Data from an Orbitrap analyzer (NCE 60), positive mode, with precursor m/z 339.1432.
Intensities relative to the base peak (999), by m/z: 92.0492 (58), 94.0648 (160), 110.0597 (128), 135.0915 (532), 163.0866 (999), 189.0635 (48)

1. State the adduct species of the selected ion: [M+H]+
2. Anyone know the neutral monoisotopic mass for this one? 338.1354
3. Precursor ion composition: C16H18F3N4O+
4. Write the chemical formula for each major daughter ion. 189.0635 C8H8F3N2+, 163.0866 C9H11N2O+, 135.0915 C8H11N2+, 94.0648 C6H8N+, 92.0492 C6H6N+
5. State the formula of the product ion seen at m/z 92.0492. C6H6N+
6. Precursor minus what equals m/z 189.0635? C8H10N2O
7. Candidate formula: C16H17F3N4O
8. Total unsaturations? 9
9. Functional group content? amide, pyridine, pyrazole, trifluoromethyl
10. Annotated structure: Cc1cccc(N(C)C(=O)Cn2nc(C(F)(F)F)c3c2CCC3)n1
